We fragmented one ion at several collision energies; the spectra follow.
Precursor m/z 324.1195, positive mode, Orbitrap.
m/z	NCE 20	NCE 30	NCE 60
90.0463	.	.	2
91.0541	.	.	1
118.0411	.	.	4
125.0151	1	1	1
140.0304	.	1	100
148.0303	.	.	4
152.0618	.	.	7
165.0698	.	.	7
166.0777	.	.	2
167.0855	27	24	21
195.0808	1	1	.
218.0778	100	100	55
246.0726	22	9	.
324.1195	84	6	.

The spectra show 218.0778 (C13H10F2N+) as the strongest signal at low energy, with 140.0304 (C7H4F2N+) taking its place at high energy.
{"adduct": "[M+H]+", "formula": "C20H15F2NO", "smiles": "O=C(Nc1c(F)cccc1F)C(c1ccccc1)c1ccccc1", "name": "N-(2,6-difluorophenyl)-2,2-diphenylacetamide"}
